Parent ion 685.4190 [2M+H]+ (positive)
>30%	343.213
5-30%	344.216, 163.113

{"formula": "C19H26N4O2", "fragments": "343.213 C19H27N4O2+, 163.113 C11H15O+", "groups": "urea; benzene ring; pyrazole", "smiles": "CCCOc1cc(C)ccc1CNC(=O)NC1CCc2[nH]ncc2C1", "name": "1-[(4-methyl-2-propoxyphenyl)methyl]-3-(4,5,6,7-tetrahydro-1H-indazol-5-yl)urea", "instrument": "Bruker timsTOF Pro 2", "collision_energy": "20 eV", "ccs": "267.3"}
